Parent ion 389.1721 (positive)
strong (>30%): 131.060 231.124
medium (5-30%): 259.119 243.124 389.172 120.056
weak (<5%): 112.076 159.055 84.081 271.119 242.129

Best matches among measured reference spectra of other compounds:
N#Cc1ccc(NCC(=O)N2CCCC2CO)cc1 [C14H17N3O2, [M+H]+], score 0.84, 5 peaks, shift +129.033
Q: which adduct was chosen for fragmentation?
[M+H]+
Formula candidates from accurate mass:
C21H20N6O2 (+0.1 ppm), C17H31ClF2O3S (-0.6 ppm), C13H22ClFN10O (-0.6 ppm), C18H26F2N2O3S (+4.1 ppm); 54 CHNOPSFCl formulas within 5 ppm
Give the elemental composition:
C21H20N6O2
Give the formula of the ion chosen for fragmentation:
C21H21N6O2+
Write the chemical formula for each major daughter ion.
259.119 C13H15N4O2+, 243.124 C13H15N4O+, 231.124 C12H15N4O+, 131.060 C8H7N2+, 120.056 C6H6N3+
Structure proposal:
O=C(Cn1ncc2ccccc21)N1CCC(c2nc(-c3ccccn3)no2)CC1
Which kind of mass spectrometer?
Orbitrap ID-X
Collision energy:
NCE 30
